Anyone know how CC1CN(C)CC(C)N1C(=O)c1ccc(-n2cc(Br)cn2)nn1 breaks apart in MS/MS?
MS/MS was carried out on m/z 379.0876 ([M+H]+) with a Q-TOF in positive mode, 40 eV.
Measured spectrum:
322.0307 (20)
308.0143 (35)
294.0356 (3)
268.9680 (3)
253.0086 (4)
250.9570 (37)
249.9725 (100)
222.9582 (20)
194.9555 (3)
171.9509 (20)
143.0484 (3)
